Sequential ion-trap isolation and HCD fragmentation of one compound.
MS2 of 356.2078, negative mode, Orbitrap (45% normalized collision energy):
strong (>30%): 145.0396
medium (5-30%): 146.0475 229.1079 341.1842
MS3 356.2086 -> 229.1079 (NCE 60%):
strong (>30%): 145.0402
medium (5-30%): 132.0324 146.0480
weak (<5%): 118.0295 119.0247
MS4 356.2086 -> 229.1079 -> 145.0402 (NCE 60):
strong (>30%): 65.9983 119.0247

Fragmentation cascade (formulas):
C19H26N5O2- -(C7H13NO)-> C12H13N4O- -(C4H8N2)-> C8H5N2O-
Question: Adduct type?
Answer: [M-H]-
Question: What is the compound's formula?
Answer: C19H27N5O2
Question: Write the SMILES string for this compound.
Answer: COc1ccc2nc(CN3CCN(CC(=O)N4CCCC4)CC3)[nH]c2c1
